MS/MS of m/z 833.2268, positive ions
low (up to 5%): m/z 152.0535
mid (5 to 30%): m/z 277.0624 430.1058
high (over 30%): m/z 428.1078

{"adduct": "[2M+Na]+", "neutral_mass": "405.1181", "formula": "C19H23N3O3S2", "precursor_ion": "C38H46N6NaO6S4+", "rdbe": "10", "smiles": "Cc1nc2c(s1)C(N(C)S(=O)(=O)c1cccc(C(=O)NC3CC3)c1)CCC2", "instrument": "Bruker timsTOF Pro 2", "collision_energy": "20/40/60 eV combined", "ccs": "265.3"}
